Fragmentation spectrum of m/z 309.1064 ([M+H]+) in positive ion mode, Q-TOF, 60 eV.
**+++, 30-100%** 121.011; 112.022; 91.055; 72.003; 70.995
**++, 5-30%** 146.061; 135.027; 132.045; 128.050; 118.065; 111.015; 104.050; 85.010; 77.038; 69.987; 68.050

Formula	C18H16N2OS
Smiles	Cc1nc(Cc2ccccc2)sc1C(=O)Nc1ccccc1
